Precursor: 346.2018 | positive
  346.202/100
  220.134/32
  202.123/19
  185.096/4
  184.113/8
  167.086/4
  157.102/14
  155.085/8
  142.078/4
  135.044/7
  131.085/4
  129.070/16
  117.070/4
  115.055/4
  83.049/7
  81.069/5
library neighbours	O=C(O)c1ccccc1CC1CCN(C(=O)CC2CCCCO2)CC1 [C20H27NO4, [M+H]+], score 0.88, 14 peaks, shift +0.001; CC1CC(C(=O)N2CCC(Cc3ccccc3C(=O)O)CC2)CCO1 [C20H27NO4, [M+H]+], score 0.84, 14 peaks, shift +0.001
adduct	[M+H]+
formula	C20H27NO4
precursor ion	C20H28NO4+
groups	carboxylic acid, amide, benzene ring, piperidine
smiles	O=C(O)c1ccccc1CC1CCN(C(=O)CCC2CCOC2)CC1
instrument	Bruker timsTOF Pro 2
collision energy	20/40/60 eV combined
ccs	186.4
